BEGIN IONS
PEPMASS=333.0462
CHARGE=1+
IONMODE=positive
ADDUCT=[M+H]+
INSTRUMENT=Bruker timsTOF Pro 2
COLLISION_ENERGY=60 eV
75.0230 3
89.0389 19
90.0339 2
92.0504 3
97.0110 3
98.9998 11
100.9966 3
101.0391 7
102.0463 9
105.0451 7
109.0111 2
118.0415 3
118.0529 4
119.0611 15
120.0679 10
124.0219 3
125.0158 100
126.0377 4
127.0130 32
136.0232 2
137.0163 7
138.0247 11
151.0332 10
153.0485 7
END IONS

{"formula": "C16H13ClN2O2S", "smiles": "N(C(=O)C1Cc2cc(Cl)ccc2O1)c1sc(C)c(C)c1C#N"}
